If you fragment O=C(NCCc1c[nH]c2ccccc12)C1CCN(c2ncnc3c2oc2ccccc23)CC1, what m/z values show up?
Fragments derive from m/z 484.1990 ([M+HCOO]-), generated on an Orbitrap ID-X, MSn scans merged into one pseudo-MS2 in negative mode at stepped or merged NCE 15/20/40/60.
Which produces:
<5%: 44.9977,278.0934
5-30%: 41.9983,252.1141,253.1345,295.1197
>30%: 184.0515,438.1934
